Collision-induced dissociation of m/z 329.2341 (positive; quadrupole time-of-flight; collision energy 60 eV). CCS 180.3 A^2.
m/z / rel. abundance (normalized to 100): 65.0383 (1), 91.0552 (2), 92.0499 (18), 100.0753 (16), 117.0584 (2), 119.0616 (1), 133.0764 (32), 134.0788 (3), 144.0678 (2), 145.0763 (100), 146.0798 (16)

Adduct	[M+H]+
Neutral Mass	328.2263
Diagnostic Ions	100.0753 = methylene-morpholinium
Formula	C19H28N4O
Smiles	Cc1ccn2c(CN3CCCC(CN4CCOCC4)C3)cnc2c1
